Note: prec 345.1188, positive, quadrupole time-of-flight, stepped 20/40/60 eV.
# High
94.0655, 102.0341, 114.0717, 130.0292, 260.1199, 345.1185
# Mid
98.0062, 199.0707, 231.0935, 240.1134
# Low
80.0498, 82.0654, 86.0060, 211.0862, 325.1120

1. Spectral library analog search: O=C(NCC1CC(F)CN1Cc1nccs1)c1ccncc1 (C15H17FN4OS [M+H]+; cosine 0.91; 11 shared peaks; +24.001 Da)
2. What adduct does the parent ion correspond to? [M+H]+
3. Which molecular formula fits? C17H17FN4OS
4. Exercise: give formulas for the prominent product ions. 260.1199 C14H15FN3O+; 231.0935 C13H12FN2O+; 199.0707 C9H12FN2S+; 130.0292 C8H4NO+; 114.0717 C6H9FN+; 102.0341 C7H4N+; 98.0062 C4H4NS+; 94.0655 C6H8N+
5. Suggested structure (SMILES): N#Cc1ccc(C(=O)NCC2CC(F)CN2Cc2nccs2)cc1
